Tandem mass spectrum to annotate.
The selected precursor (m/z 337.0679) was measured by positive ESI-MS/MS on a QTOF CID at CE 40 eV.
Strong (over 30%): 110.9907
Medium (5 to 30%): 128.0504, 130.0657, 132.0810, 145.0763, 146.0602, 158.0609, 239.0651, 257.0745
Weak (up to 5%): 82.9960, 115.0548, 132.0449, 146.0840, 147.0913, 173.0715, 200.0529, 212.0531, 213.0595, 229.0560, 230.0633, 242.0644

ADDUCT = [M+H]+
FORMULA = C15H16N2O3S2
GROUPS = amide; sulfonamide; benzene ring; thiophene
SMILES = CS(=O)(=O)N1CCc2c(cccc2NC(=O)c2ccsc2)C1
